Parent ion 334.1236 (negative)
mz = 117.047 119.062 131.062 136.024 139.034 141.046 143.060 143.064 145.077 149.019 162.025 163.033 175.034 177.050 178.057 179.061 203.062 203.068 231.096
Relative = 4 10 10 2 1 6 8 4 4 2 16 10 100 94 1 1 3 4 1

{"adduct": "[M-H]-", "neutral_mass": "335.1304", "candidate_formulas": "C16H18F5NO (+0.1 ppm), C16H21N3O3S (+1.5 ppm), C11H21F4N3O2S (+5.4 ppm), C14H20F3N3OS (+8.8 ppm); 58 CHNOPSFCl formulas within 10 ppm", "formula": "C16H21N3O3S", "fragments": "177.050 C9H9N2S-; 175.034 C9H7N2S-; 163.033 C8H7N2S-", "rdbe": "8", "name": "2-methyl-2-({2,4,5-trimethylthieno[2,3-d]pyrimidin-6-yl}formamido)pentanoic acid", "smiles": "CCCC(C)(NC(=O)c1sc2nc(C)nc(C)c2c1C)C(=O)O", "instrument": "Bruker timsTOF Pro 2", "collision_energy": "60 eV", "ccs": "185.5"}
